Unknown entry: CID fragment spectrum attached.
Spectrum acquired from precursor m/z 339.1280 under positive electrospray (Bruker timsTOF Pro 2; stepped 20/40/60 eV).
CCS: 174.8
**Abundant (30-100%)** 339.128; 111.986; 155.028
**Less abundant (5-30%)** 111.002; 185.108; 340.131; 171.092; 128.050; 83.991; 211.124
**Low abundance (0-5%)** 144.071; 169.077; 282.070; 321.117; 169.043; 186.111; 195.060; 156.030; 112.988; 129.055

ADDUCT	[M+H]+
FORMULA	C18H18N4OS
NAME	2-[(3S)-3-methyl-4-(1,3-thiazole-4-carbonyl)piperazin-1-yl]quinoline
SMILES	CC1CN(c2ccc3ccccc3n2)CCN1C(=O)c1cscn1
